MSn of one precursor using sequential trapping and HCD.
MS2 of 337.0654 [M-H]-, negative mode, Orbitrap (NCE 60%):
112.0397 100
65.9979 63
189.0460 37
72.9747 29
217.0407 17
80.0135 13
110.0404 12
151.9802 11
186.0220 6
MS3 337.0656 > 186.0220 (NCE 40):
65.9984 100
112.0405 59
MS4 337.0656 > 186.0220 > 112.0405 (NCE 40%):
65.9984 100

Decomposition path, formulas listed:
C15H14FN2O4S- -(C8H6FNO)-> C7H8NO3S- -(C2H2OS)-> C5H6NO2-
1. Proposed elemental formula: C15H15FN2O4S
2. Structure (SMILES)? CCOC(=O)C=C1SCC(=O)N1CC(=O)Nc1cccc(F)c1
